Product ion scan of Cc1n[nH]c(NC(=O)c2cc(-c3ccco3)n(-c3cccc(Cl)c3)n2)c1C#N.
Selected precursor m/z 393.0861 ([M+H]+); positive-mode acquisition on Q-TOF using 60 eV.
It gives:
mz=179.0610, y=1000
mz=208.0636, y=232
mz=106.0294, y=134
mz=271.0276, y=120
mz=111.0003, y=111
mz=153.0579, y=103
mz=154.0593, y=73
mz=152.0523, y=66
mz=188.0268, y=63
mz=207.0557, y=53
mz=150.0112, y=51
mz=189.0230, y=28
mz=236.0588, y=28
mz=99.0001, y=26
mz=126.0114, y=25
mz=78.0349, y=23
